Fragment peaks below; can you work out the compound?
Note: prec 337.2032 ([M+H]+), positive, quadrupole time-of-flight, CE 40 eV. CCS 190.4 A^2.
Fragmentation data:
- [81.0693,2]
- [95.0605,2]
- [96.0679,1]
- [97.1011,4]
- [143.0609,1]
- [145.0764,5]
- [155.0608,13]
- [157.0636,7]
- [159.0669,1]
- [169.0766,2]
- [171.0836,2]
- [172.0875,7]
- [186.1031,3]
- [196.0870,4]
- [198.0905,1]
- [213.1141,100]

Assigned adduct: [M+H]+. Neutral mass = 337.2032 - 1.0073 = 336.1959 Da.
Accurate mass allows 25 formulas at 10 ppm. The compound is C20H24N4O (+2.7 ppm, 11 rings plus double bonds).
Sub-formulas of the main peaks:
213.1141 C12H13N4+, loss of C8H12O
196.0870 C12H10N3+, loss of C8H15NO
172.0875 C10H10N3+, loss of C10H15NO
97.1011 C7H13+, loss of C13H12N4O
Fragmentation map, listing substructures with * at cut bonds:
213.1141 *Nc1c(C)c(C)nn1-c1ccc(C#N)cc1
196.0870 *c1c(C)c(C)nn1-c1ccc(C#N)cc1
97.1011 *CC1CCC(C)C1
Spectrum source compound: Cc1nn(-c2ccc(C#N)cc2)c(NC(=O)CC2CCC(C)C2)c1C, C20H24N4O.
Caveat: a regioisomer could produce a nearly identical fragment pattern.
